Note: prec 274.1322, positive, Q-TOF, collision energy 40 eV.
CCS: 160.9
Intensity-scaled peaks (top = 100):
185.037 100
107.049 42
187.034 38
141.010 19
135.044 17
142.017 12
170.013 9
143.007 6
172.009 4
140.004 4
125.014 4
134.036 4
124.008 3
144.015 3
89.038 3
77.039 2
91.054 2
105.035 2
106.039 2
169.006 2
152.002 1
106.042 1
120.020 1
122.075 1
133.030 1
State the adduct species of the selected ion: [M+H]+
Based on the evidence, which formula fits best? C12H20ClN3O2
Canonical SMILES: c1(OC)c(OC)ccc(CNC(CN)CN)c1Cl
